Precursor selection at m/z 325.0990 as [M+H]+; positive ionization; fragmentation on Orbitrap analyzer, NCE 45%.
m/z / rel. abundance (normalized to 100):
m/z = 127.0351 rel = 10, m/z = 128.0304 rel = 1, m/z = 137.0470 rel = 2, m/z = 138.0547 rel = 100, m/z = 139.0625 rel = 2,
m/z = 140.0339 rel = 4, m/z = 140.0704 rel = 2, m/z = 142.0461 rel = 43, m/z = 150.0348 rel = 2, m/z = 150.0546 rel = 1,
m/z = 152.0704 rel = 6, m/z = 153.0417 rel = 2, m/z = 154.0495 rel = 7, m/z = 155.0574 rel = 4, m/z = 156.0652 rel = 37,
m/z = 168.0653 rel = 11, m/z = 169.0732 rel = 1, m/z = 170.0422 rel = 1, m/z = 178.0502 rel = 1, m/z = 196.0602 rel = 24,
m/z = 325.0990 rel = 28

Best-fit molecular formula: C15H14F2N2O4. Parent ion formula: C15H15F2N2O4+. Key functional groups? amide, alcohol, methoxy, benzene ring, pyridine, aryl fluoride. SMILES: COc1cn(CC(=O)Nc2ccc(F)cc2F)c(CO)cc1=O.
